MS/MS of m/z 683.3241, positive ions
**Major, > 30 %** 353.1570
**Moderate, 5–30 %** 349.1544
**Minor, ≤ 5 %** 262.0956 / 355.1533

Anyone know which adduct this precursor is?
[2M+Na]+
So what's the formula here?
C15H21F3N4O
Which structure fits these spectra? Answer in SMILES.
CC(C)Cn1ccc(C(=O)NCC23CNCC2(C(F)(F)F)C3)n1
Instrument:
Bruker timsTOF Pro 2
Which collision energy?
40 eV
Collision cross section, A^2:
258.9
